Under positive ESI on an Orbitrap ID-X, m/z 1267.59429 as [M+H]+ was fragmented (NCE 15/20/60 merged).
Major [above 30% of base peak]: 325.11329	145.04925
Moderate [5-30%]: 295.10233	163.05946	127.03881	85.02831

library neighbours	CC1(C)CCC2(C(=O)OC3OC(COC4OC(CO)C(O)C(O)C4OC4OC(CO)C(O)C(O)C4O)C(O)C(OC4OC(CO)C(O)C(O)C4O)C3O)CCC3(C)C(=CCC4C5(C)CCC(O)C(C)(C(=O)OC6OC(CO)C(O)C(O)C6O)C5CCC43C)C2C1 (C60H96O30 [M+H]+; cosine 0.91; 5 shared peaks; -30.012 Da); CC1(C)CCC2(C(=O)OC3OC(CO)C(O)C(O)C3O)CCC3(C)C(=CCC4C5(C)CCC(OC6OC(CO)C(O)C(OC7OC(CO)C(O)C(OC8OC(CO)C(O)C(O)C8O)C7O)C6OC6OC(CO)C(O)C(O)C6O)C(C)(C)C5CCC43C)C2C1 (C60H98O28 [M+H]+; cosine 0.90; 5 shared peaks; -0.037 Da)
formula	C59H94O29
fragments	325.11329 C12H21O10+; 295.10233 C11H19O9+; 163.05946 C6H11O5+; 145.04925 C6H9O4+; 85.02831 C4H5O2+
np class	Terpenoids / Triterpenoids
smiles	CC1(C)CCC2(C(=O)OC3OC(COC4OC(CO)C(O)C(O)C4OC4OC(CO)C(O)C(O)C4O)C(O)C(OC4OC(CO)C(O)C(O)C4O)C3O)CCC3(C)C(=CCC4C5(C)CCC(OC6OCC(O)C(O)C6O)C(C)(C(=O)O)C5CCC43C)C2C1
